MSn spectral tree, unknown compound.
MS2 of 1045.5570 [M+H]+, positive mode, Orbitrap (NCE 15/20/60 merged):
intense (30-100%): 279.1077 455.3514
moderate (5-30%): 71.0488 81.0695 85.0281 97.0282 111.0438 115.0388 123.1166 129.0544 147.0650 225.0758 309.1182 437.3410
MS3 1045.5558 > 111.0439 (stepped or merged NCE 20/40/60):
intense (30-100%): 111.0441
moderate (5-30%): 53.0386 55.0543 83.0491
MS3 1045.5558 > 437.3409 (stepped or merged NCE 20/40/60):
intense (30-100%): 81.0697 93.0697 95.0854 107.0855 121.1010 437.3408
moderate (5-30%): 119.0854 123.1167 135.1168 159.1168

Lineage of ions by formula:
C52H85O21+ -(C46H78O19)-> C6H7O2+
C52H85O21+ -(C22H40O19)-> C30H45O2+
Identify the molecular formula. C52H84O21
Based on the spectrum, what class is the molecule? Lipids and lipid-like molecules > Prenol lipids
Compound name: Jujuboside B
Please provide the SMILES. CC(C)=CC1CC(C)(O)C2C3CCC4C5(C)CCC(OC6OCC(O)C(OC7OC(CO)C(O)C(O)C7OC7OCC(O)C(O)C7O)C6OC6OC(C)C(O)C(O)C6O)C(C)(C)C5CCC4(C)C34COC2(C4)O1
